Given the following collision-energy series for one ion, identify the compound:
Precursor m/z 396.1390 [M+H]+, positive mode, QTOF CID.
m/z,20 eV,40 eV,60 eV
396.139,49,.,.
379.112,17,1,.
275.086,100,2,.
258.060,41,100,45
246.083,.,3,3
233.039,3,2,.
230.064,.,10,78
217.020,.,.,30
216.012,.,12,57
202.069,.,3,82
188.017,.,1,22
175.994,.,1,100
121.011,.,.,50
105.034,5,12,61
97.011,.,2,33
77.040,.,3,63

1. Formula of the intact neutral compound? C21H21N3O3S
2. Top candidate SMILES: c1c(-c2csc(C(CCC)NC(=O)c3ccccc3)n2)ccc(O)c1C(N)=O
